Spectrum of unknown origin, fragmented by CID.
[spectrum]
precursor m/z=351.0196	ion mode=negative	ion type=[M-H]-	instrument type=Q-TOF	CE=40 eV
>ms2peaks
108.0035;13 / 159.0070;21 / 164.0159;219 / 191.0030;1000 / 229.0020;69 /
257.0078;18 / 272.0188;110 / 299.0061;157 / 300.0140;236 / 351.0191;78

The [M-H]- assignment implies a neutral mass of 351.0196 + 1.0073 = 352.0269 Da.
Within 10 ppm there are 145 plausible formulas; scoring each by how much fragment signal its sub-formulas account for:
C10H7F3N4O7 +0.5 ppm, 100%
C16H5F5N2O2 -0.7 ppm, 100%
C14H10F2N4OS2 +1.3 ppm, 100%
The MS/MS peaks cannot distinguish C14H10F2N4OS2 from C10H7F3N4O7. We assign C14H10F2N4OS2 (+1.3 ppm error, RDBE 11).
Product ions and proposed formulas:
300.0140 C13H8N4OS2-, loss of CHF2
299.0061 C13H7N4OS2-, loss of CH2F2
272.0188 C12H8N4S2-, loss of C2HF2O
191.0030 C7H3N4OS-, loss of C7H6F2S
164.0159 C8H6NOS-, loss of C6H3F2N3S
Fragment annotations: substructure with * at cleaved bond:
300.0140 *Sc1ccc(C(=O)Nc2nnc(-c3cccs3)[nH]2)cc1
299.0061 *Sc1ccc(C(=O)Nc2nnc(-c3cccs3)[nH]2)cc1
191.0030 *C(=O)Nc1nnc(-c2cccs2)[nH]1
Answer: 4-[(difluoromethyl)sulfanyl]-N-[5-(thiophen-2-yl)-4H-1,2,4-triazol-3-yl]benzamide; C14H10F2N4OS2; O=C(Nc1nnc(-c2cccs2)[nH]1)c1ccc(SC(F)F)cc1
